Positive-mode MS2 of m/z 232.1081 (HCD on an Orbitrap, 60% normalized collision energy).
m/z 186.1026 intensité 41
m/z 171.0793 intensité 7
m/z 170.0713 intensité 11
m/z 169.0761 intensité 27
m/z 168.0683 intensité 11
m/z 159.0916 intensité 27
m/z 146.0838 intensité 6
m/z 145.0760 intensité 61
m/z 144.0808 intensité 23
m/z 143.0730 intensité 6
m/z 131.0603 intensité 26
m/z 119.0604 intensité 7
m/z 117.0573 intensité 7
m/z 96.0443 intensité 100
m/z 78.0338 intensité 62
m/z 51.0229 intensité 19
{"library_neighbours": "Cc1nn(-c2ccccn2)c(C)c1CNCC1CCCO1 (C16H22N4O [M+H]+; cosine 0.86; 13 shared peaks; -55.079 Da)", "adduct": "[M+H]+", "formula": "C12H13N3O2", "fragments": "186.1026 C11H12N3+, 169.0761 C11H9N2+, 78.0338 C5H4N+", "neutral_losses": "CH2O2 (formic acid (or H2O + CO)) to 186.1026", "groups": "carboxylic acid, pyridine, pyrazole", "smiles": "Cc1nn(-c2ccccn2)c(C)c1CC(=O)O"}
